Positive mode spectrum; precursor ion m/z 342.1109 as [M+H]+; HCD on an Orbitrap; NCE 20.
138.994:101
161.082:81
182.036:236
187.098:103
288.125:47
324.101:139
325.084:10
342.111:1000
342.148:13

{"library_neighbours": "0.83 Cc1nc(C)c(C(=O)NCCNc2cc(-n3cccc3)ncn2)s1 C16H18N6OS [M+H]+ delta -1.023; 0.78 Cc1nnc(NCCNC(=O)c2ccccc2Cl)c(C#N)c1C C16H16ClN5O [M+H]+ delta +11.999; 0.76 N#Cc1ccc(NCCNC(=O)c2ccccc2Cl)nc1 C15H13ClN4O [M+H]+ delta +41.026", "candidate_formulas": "C9H19F4N3O4S (+1.1 ppm), C17H16ClN5O (-2.1 ppm), C9H18Cl2FN9 (-2.9 ppm), C10H12F5N7O (+3.7 ppm), C12H18F3N3O3S (+4.5 ppm); 39 CHNOPSFCl formulas within 5 ppm", "formula": "C17H16ClN5O", "rdbe": "12", "smiles": "O=C(NCCNc1cc(-n2cccc2)ncn1)c1ccccc1Cl"}
